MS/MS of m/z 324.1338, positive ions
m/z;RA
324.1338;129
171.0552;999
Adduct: [M+H]+
Formula: C18H17N3O3
Fragments: 171.0552 C10H7N2O+
Groups: amide; methoxy; benzene ring; pyrazole
Smiles: COc1ccc(NC(=O)c2ccc(-n3cccn3)cc2)c(OC)c1
Instrument: Orbitrap ID-X
Collision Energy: 15% (normalized)
